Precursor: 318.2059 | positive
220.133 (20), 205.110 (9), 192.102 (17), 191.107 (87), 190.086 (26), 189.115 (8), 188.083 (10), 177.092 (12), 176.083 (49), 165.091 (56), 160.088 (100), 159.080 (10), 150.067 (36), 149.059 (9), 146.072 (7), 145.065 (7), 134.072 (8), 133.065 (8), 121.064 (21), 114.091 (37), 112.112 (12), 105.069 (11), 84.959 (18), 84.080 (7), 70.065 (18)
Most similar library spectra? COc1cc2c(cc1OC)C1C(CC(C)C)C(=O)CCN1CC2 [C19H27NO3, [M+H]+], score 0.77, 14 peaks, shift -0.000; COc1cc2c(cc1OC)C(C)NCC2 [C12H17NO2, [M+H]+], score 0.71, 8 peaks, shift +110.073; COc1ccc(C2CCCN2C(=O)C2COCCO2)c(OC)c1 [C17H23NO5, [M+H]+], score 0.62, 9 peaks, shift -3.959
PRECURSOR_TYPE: [M+H]+
Which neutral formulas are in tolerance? C14H28ClN5O (+1.2 ppm), C19H27NO3 (-1.5 ppm), C13H28N5O2P (+1.8 ppm), C12H27N7OS (-3.6 ppm); 8 CHNOPSFCl formulas within 5 ppm
Chemical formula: C19H27NO3
Annotate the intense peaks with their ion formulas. 191.107 C12H15O2+, 165.091 C10H13O2+, 160.088 C11H12O+
Putative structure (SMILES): CCCCC1CN2CCc3cc(OC)c(OC)cc3C2CC1=O
Which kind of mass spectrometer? Orbitrap ID-X
Energy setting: NCE 60%
